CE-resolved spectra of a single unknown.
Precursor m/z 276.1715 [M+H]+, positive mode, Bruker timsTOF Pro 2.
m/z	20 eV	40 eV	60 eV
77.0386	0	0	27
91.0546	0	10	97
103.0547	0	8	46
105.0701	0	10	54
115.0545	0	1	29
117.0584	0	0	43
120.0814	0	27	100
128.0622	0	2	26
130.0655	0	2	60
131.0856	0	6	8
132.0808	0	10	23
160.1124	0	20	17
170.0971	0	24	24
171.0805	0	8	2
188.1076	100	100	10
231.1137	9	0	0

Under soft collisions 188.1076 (C12H14NO+) leads; under hard collisions 120.0814 (C8H10N+) leads.
Q: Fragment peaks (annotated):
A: 188.1076 C12H14NO+; 170.0971 C12H12N+; 160.1124 C11H14N+; 132.0808 C9H10N+; 130.0655 C9H8N+; 128.0622 C10H8+; 120.0814 C8H10N+; 117.0584 C8H7N+
Q: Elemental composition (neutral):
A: C15H21N3O2
Q: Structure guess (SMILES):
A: CN(C)C(=O)NC(CN1CCCC1=O)c1ccccc1
